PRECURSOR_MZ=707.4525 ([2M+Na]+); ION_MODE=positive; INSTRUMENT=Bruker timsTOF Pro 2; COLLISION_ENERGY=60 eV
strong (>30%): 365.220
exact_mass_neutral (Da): 342.2307. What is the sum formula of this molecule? C21H30N2O2.
